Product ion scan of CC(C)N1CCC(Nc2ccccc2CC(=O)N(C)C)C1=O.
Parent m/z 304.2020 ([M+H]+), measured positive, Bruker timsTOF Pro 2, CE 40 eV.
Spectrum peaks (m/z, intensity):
big peaks [>30%]: 132.0812 160.0763
mid-size peaks [5-30%]: 72.0810 144.0810 189.1031 217.0976 231.1491
small peaks [<5%]: 187.0869
CCS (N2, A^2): 172.2
